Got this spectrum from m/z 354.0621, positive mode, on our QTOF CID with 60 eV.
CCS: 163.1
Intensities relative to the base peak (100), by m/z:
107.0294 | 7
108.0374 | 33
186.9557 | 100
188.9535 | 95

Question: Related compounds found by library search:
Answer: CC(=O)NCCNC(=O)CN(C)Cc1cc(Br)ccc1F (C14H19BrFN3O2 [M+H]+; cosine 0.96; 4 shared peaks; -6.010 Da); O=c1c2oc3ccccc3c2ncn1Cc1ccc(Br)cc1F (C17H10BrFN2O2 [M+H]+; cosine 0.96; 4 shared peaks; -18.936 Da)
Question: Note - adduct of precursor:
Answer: [M+H]+
Question: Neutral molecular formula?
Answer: C15H17BrFN3O
Question: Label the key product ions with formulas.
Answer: 186.9557 C7H5BrF+, 108.0374 C7H5F+, 107.0294 C7H4F+
Question: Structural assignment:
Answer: n1cc[nH]c1C1CC(OC)CN1Cc1c(F)cccc1Br
